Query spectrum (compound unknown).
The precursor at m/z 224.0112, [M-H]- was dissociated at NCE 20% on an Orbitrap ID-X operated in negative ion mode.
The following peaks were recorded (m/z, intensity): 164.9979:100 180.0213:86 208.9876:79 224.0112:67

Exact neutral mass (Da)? 225.0193
Best-matching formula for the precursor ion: C10H7ClNO3-
Annotate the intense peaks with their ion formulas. 208.9876 C9H4ClNO3-, 180.0213 C9H7ClNO-, 164.9979 C8H4ClNO-
Q: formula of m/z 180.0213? C9H7ClNO-
Determine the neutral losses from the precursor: CH3 (a methyl radical) to 208.9876; CO2 (carbon dioxide) to 180.0213
Elemental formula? C10H8ClNO3
Sum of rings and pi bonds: 7
Substructures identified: carboxylic acid, methoxy, benzene ring, indole, aryl chloride
Any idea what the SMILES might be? COc1cc2c(C(=O)O)c[nH]c2cc1Cl
